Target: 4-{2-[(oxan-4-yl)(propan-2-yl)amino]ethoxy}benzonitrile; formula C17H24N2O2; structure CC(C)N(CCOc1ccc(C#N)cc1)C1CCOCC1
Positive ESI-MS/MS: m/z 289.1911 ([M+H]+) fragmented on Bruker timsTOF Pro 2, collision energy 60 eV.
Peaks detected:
120.045 1000 C7H6NO+ / 102.035 276 C7H4N+ / 67.055 264 C5H7+ / 93.034 114 C6H5O+ / 65.039 105 C5H5+ / 91.055 99 C7H7+ / 116.049 88 C8H6N+ / 118.066 67 C8H8N+ / 68.050 60 C4H6N+ / 117.057 60 C8H7N+ / 92.051 59 C6H6N+ / 86.097 41 C5H12N+ / 119.049 39 C8H7O+ / 85.066 39 C5H9O+ / 130.041 36 C9H6O+
CCS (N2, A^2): 176.8
